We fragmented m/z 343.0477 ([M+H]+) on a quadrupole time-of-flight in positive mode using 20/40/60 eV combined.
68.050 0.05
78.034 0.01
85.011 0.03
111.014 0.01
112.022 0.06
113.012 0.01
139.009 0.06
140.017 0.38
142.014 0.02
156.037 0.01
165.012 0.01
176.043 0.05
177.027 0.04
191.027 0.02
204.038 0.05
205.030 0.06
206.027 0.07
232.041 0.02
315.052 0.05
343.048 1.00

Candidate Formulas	C13H9F3N4O2S (+1.7 ppm), C10H8ClFN8O3 (+3.6 ppm), C16H14ClF2O2P (+4.7 ppm); 129 CHNOPSFCl formulas within 10 ppm
Formula	C13H9F3N4O2S
Groups	thiophene, pyrimidine, trifluoromethyl
Smiles	Cc1csc2nc(-c3cnc(OCC(F)(F)F)cn3)[nH]c(=O)c12
